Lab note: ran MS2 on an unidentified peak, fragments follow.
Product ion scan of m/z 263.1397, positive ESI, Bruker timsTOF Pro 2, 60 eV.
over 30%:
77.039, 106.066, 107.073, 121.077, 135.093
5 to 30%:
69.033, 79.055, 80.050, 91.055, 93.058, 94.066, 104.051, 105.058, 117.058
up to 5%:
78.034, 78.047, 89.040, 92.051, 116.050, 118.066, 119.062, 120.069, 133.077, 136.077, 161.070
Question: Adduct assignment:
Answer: [M+H]+
Question: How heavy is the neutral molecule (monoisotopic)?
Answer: 262.1317
Question: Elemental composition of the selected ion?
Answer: C14H19N2O3+
Question: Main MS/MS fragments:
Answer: 135.093 C8H11N2+; 121.077 C7H9N2+; 107.073 C7H9N+; 106.066 C7H8N+; 105.058 C7H7N+; 104.051 C7H6N+; 91.055 C7H7+; 77.039 C6H5+
Question: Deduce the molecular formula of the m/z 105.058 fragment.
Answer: C7H7N+
Question: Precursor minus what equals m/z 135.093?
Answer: C6H8O3
Question: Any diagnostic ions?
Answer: 77.039 = phenyl
Question: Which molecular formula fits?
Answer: C14H18N2O3
Question: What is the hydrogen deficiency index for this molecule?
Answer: 7
Question: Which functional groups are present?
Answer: ester, amide, methoxy, aniline nitrogen, benzene ring
Question: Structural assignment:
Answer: COC(=O)CNc1cc(NC(=O)C2CC2)ccc1C
